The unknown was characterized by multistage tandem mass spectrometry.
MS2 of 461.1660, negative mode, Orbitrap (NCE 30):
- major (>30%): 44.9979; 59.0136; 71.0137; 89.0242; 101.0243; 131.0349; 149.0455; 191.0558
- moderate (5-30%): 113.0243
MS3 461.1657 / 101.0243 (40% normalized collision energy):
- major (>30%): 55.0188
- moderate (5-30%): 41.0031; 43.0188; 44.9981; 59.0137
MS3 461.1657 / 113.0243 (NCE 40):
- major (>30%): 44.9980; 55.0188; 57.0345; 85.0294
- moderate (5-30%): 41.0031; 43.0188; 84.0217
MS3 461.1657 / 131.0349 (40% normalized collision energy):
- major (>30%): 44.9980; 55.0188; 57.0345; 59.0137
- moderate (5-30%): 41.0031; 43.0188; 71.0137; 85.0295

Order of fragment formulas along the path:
C20H29O12-, minus C16H24O9 gives C4H5O3-
C20H29O12-, minus C15H24O9 gives C5H5O3-
C20H29O12-, minus C15H22O8 gives C5H7O4-
What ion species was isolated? [M+HCOO]-
Give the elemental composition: C19H28O10
To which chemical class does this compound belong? Organic oxygen compounds > Organooxygen compounds > Carbohydrates and carbohydrate conjugates
Origin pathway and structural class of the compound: Shikimates and Phenylpropanoids / Phenylethanoids (C6-C2)
Compound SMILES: c1cccc(CCOC2OC(COC3OCC(O)C(O)C3O)C(O)C(O)C2O)c1
Name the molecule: 2-Phenylethyl beta-primeveroside
